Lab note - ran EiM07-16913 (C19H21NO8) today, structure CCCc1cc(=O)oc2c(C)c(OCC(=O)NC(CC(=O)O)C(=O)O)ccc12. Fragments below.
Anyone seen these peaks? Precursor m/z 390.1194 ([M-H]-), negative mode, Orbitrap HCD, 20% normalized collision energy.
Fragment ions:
71.013, int 0.04 C3H3O2- | 74.024, int 0.03 C2H4NO2- | 110.024, int 0.02 C5H4NO2- | 115.003, int 0.34 C4H3O4- | 132.029, int 0.07 C4H6NO4- | 172.024, int 0.25 C6H6NO5- | 217.086, int 1.00 C13H13O3- | 274.107, int 0.16 C15H16NO4- | 275.091, int 0.11 | 346.128, int 0.10 C18H20NO6- | 390.118, int 0.42 C19H20NO8-
